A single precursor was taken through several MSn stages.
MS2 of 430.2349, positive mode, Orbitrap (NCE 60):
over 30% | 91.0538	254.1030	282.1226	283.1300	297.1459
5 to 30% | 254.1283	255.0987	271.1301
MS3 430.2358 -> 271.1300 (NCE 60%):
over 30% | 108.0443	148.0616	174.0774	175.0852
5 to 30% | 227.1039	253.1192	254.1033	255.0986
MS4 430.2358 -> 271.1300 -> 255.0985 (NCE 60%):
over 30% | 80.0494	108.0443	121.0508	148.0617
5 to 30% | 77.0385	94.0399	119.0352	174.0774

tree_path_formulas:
C24H28N7O+ -(C11H13N)-> C13H15N6O+ -(CH4)-> C12H11N6O+
adduct	[M+H]+
formula	C24H27N7O
smiles	c1ccccc1CN1CCN(c2nc(Nc3ccc(OC)cc3)c3cnn(C)c3n2)CC1
